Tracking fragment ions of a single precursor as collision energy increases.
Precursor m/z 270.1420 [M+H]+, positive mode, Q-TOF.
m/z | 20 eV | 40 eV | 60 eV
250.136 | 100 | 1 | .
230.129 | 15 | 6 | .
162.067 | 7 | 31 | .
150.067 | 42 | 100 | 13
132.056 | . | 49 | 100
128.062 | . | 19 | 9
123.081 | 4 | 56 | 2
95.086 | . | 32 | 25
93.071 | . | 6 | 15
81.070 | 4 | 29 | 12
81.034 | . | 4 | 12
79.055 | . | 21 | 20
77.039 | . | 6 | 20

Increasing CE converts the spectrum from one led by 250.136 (C13H17FN3O+) to one led by 132.056 (C7H6N3+).
Exercise: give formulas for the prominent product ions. 250.136 C13H17FN3O+, 230.129 C13H16N3O+, 162.067 C8H8N3O+, 150.067 C7H8N3O+, 132.056 C7H6N3+, 128.062 C5H7FN3+, 123.081 C8H11O+, 95.086 C7H11+. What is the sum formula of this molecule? C13H17F2N3O. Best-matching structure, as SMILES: Cc1[nH]nc(C(F)F)c1NC(=O)C1C2CCCCC21. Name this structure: N-[3-(difluoromethyl)-5-methyl-1H-pyrazol-4-yl]bicyclo[4.1.0]heptane-7-carboxamide.
